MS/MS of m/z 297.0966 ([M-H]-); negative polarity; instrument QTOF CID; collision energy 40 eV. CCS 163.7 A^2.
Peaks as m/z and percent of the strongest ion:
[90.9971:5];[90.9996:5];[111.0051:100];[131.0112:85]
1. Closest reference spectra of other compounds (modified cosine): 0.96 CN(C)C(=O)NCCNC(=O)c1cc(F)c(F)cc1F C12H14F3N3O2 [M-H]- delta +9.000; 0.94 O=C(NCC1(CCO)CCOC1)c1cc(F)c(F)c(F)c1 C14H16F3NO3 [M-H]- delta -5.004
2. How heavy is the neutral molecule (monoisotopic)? 298.1041
3. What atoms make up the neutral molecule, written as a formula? C13H13F3N4O
4. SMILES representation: Cc1nc(CCCNC(=O)c2c(F)cc(F)cc2F)n[nH]1
5. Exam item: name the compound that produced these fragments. 2,4,6-trifluoro-N-[3-(5-methyl-1H-1,2,4-triazol-3-yl)propyl]benzamide
